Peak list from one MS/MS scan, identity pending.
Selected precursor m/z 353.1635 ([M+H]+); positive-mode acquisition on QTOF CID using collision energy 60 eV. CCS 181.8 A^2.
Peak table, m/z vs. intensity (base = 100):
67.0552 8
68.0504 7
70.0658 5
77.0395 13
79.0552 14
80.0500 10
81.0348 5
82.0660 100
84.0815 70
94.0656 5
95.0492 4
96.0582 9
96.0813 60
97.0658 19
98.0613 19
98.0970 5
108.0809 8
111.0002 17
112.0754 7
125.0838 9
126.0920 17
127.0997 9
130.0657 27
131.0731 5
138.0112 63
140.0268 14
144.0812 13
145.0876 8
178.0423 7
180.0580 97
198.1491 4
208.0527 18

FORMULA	C18H25ClN2O3
SMILES	CN(CC1(O)CCOCC1)C1CCCN(c2ccccc2Cl)C1=O
NAME	1-(2-chlorophenyl)-3-{[(4-hydroxyoxan-4-yl)methyl](methyl)amino}piperidin-2-one
